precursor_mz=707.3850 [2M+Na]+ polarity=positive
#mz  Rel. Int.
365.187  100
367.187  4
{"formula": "C17H30N2O3S", "fragments": "365.187 C17H30N2NaO3S+", "instrument": "Bruker timsTOF Pro 2", "collision_energy": "60 eV", "ccs": "260.2"}
